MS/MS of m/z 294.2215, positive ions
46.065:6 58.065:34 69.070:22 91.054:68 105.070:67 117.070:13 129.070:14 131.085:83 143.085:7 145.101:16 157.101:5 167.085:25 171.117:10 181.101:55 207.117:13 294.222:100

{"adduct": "[M+H-H2O]+", "formula": "C21H29NO", "smiles": "CN(C)CCCC(C)(O)C(Cc1ccccc1)c1ccccc1", "instrument": "Orbitrap ID-X", "collision_energy": "NCE 30%"}
